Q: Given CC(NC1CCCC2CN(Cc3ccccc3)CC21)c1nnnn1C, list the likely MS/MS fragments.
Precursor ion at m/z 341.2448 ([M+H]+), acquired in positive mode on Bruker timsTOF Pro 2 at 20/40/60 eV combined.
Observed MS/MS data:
{91.055, 100} <C7H7+>,{120.082, 5} <C8H10N+>,{138.128, 2} <C9H16N+>,{150.128, 4} <C10H16N+>,{170.097, 3} <C12H12N+>,{212.144, 66} <C15H18N+>,{214.160, 3} <C15H20N+>,{257.202, 83} <C17H25N2+>,{313.240, 2},{341.246, 71} <C19H29N6+>
CCS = 180.7
